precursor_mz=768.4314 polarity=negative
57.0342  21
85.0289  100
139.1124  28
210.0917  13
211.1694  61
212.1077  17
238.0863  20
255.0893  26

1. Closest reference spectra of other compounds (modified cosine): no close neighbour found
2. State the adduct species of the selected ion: [M-H]-
3. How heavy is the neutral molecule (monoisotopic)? 769.4401
4. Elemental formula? C43H63NO11
5. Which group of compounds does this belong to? Phenylpropanoids and polyketides > Macrolides and analogues > Milbemycins
6. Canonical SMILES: COC1CC(OC2C(C)=CCC3CC(CC4(CCC(C)C(C5CCCCC5)O4)O3)OC(=O)C3C=C(C)C(=NO)C4OCC(=CC=CC2C)C34O)OC(C)C1O
7. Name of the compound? selamectin
8. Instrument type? Orbitrap ID-X, MSn scans merged into one pseudo-MS2
9. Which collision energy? stepped or merged NCE 20/30/40/60
